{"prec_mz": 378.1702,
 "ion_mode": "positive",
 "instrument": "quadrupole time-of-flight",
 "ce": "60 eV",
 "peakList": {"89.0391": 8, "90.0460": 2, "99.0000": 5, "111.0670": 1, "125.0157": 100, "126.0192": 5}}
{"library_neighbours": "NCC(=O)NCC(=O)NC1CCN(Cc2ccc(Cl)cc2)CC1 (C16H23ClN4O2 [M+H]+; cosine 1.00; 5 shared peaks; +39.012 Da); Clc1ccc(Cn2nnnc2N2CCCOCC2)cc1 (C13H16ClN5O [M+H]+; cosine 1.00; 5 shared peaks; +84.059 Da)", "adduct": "[M+H]+", "neutral_mass": "377.1619", "candidate_formulas": "C18H24ClN5O2 (+2.8 ppm), C13H29FNO8P (+3.8 ppm), C15H27F4NO3S (-4.9 ppm); 84 CHNOPSFCl formulas within 10 ppm", "formula": "C18H24ClN5O2", "fragments": "125.0157 C7H6Cl+; 89.0391 C7H5+", "diagnostic_ions": "125.0157 = chlorobenzyl", "smiles": "CCC1CN(c2nnc(C(=O)NCc3ccc(Cl)cc3)n2CC)CCO1", "name": "N-[(4-chlorophenyl)methyl]-4-ethyl-5-(2-ethylmorpholin-4-yl)-4H-1,2,4-triazole-3-carboxamide"}
